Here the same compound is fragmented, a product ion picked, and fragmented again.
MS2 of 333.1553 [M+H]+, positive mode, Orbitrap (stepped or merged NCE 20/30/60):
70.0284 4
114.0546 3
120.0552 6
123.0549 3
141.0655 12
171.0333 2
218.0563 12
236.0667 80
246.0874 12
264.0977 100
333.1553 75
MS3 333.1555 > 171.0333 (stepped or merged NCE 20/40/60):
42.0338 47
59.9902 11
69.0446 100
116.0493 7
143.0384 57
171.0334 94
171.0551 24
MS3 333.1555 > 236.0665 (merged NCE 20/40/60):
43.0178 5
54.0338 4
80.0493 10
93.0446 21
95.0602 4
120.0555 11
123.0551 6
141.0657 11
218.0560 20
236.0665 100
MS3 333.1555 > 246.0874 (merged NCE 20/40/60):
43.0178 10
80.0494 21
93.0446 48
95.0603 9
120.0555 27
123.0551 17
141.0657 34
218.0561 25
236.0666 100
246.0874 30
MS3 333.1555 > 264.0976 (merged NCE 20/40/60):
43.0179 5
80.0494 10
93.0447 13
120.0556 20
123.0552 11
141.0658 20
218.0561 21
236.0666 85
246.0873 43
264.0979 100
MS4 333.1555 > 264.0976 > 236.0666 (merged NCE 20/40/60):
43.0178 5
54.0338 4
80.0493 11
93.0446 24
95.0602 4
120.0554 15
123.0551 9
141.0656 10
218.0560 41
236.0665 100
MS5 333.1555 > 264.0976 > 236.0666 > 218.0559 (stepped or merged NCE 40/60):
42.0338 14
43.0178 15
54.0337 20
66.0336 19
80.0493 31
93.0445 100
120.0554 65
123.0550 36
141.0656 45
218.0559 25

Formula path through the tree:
C16H21N4O4+ -(C4H9NO)-> C12H12N3O3+
Which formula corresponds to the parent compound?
C16H20N4O4
What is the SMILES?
CCOC(=O)c1c(C)nc2cc(C(=O)N3CCOCC3)nn2c1C
